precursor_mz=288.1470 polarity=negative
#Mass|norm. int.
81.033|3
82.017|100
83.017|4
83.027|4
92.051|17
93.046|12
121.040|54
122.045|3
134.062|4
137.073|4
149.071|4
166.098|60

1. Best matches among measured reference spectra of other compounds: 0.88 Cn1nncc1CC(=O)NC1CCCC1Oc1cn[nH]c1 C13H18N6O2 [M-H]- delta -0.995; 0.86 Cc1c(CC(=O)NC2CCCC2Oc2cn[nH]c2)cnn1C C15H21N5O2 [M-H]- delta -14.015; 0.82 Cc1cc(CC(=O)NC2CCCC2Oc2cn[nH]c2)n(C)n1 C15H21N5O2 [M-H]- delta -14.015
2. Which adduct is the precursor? [M-H]-
3. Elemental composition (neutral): C14H19N5O2
4. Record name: 2-(1-methyl-1H-pyrazol-5-yl)-N-[(1S,2R)-2-(1H-pyrazol-4-yloxy)cyclopentyl]acetamide
5. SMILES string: Cn1nccc1CC(=O)NC1CCCC1Oc1cn[nH]c1
6. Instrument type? Bruker timsTOF Pro 2
7. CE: 40 eV
